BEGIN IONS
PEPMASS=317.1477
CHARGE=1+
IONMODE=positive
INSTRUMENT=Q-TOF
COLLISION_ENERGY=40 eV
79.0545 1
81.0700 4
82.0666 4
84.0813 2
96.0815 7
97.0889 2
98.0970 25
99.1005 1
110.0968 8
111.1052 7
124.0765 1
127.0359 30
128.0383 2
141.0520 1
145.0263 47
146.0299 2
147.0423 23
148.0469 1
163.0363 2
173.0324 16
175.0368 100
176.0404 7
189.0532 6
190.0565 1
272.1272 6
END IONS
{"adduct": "[M+H]+", "formula": "C15H19F3N2O2", "smiles": "CC1CC(N)CCN1C(=O)COc1cccc(C(F)(F)F)c1", "name": "1-(4-amino-2-methylpiperidin-1-yl)-2-[3-(trifluoromethyl)phenoxy]ethan-1-one"}
